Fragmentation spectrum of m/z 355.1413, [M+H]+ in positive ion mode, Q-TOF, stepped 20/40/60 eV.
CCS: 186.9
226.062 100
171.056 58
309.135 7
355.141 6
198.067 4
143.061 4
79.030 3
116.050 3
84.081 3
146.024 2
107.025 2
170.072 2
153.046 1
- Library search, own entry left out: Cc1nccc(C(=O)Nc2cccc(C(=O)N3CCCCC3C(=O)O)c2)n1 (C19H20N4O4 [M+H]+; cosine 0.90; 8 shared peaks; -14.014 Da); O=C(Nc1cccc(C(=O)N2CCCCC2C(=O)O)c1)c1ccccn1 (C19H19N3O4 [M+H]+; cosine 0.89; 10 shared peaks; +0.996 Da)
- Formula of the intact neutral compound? C18H18N4O4
- Give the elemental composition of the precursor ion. C18H19N4O4+
- Marker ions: 84.081 = tetrahydropyridinium (piperidine type)
- Compound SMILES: c1nccnc1C(=O)Nc1cccc(C(=O)N2CCCCC2C(=O)O)c1
